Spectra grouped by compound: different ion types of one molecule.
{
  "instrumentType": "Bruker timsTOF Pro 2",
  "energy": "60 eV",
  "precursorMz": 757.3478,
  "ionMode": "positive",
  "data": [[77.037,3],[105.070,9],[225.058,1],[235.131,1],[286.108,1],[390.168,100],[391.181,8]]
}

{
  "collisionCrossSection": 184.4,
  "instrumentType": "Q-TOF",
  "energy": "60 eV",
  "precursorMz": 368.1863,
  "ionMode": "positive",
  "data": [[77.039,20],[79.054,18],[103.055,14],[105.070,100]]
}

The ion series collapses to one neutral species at 367.1793 from 757.3478 as [2M+Na]+, 367.1790 from 368.1863 as [M+H]+.
FORMULA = C22H25NO4
FRAGMENTS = from the [M+H]+ precursor, 105.070 C8H9+, 103.055 C8H7+, 79.054 C6H7+, 77.039 C6H5+
SMILES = Cc1ccccc1COC(C)C(=O)N1CC(C(=O)O)C(c2ccccc2)C1
